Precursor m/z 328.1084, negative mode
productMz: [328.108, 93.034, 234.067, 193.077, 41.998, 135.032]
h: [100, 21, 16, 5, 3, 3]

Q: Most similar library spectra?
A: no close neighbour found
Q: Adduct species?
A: [M-H]-
Q: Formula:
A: C20H15N3O2
Q: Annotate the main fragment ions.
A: 234.067 C14H8N3O-; 193.077 C13H9N2-; 93.034 C6H5O-
Q: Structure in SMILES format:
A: O=C(NNc1c2ccccc2nc2ccccc12)c1ccc(O)cc1
Q: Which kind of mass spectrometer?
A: Orbitrap ID-X
Q: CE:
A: 20% (normalized)
